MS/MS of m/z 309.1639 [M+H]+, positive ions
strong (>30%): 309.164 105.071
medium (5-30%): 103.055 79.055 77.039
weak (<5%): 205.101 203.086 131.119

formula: C16H24N2O2S
fragments: 131.119 C6H15N2O+, 105.071 C8H9+, 103.055 C8H7+, 79.055 C6H7+, 77.039 C6H5+
smiles: Cc1ccc(CSCC(=O)N2CCN(CCO)CC2)cc1
instrument: Bruker timsTOF Pro 2
collision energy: 20/40/60 eV combined
ccs: 167.5
